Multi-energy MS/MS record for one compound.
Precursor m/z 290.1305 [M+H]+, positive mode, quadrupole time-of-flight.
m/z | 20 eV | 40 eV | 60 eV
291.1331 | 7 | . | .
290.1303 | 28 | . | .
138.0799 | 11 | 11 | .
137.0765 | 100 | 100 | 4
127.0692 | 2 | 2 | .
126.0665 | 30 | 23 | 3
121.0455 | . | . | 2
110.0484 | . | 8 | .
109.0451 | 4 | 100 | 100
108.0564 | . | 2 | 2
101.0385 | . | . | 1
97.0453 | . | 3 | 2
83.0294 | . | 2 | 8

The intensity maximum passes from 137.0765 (C9H10F+) at low energy to 109.0451 (C7H6F+) at high energy.
What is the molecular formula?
C15H16FN3O2
Deduced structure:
Cc1cc(NC(=O)C(C)(C)c2ccc(F)cc2)nc(=O)[nH]1
